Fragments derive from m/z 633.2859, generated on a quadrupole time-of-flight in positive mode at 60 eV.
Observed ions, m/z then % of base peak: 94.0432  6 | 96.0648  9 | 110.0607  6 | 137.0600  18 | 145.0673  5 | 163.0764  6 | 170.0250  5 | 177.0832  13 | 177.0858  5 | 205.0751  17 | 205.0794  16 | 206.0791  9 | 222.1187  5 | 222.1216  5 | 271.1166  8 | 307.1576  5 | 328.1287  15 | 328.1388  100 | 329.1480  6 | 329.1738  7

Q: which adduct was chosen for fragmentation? [2M+Na]+
Top-ranked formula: C14H19N5O3
Which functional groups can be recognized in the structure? amide, methoxy, pyrrolidine, pyrazole
Please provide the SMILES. CC(C(=O)N1CC(OC)CC1c1nc(C)no1)n1cccn1
